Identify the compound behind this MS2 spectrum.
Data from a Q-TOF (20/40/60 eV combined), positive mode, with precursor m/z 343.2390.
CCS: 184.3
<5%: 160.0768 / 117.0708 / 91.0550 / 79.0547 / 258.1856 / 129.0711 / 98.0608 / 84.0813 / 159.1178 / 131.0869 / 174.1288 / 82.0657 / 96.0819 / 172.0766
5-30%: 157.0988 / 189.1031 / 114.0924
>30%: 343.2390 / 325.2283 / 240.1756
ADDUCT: [M+H]+
NEUTRAL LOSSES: H2O (water) to 325.2283
FORMULA: C21H30N2O2
SMILES: O=C1CCCN1C1CCCN(CC2(O)C3C4CC5C6CC(C53)C2C64)C1
